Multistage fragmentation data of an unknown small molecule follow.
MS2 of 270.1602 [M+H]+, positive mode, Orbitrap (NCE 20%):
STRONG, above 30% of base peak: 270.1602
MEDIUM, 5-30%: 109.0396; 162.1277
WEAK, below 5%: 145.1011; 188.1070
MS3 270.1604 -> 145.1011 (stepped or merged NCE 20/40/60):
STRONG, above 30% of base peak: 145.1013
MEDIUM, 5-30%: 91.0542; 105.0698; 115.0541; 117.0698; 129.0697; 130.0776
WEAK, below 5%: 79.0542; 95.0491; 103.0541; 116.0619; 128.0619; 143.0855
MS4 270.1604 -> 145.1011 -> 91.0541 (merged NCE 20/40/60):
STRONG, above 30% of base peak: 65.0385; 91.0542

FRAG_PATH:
C16H20N3O+ -(C5H7N3O)-> C11H13+ -(C4H6)-> C7H7+
FORMULA	C16H19N3O
SMILES	Cc1[nH]ncc1C(=O)N1CCC(c2ccccc2)CC1
